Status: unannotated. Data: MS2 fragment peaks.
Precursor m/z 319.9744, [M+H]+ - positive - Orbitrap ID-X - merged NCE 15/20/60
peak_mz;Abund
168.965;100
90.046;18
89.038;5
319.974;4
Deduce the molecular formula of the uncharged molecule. C14H10BrNOS
SMILES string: Brc1ccc(CSc2nc3ccccc3o2)cc1
